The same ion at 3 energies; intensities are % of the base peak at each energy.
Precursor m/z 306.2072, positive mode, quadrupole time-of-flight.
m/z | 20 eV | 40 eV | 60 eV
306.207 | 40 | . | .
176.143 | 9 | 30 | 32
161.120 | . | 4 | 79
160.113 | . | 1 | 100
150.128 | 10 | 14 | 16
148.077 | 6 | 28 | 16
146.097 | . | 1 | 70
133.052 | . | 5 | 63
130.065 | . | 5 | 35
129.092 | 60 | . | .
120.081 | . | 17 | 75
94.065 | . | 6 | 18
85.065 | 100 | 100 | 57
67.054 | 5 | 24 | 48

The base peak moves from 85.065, C5H9O+, at the lowest energy to 160.113, C11H14N+, at the highest.
Adduct: [M+H]+
Fragments: 176.143 C12H18N+; 161.120 C11H15N+; 160.113 C11H14N+; 150.128 C10H16N+; 148.077 C9H10NO+; 146.097 C10H12N+; 133.052 C8H7NO+; 130.065 C9H8N+
Formula: C18H27NO3
Smiles: CC(OCC1CCCO1)C(=O)Nc1ccc(C(C)(C)C)cc1
